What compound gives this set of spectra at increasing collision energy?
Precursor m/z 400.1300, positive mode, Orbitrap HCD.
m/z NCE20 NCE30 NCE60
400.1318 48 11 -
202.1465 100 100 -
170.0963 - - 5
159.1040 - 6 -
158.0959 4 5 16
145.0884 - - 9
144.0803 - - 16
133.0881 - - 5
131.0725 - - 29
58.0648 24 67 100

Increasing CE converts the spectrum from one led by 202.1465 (C13H18N2+) to one led by 58.0648 (C3H8N+).
{"adduct": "[M+H]+", "fragments": "202.1465 C13H18N2+, 158.0959 C11H12N+, 144.0803 C10H10N+, 131.0725 C9H9N+, 58.0648 C3H8N+", "formula": "C18H20F3N3O2S", "smiles": "Cc1ccc2c(c1)C1CN(C)CCC1N2S(=O)(=O)c1c[nH]c(C(F)(F)F)c1"}
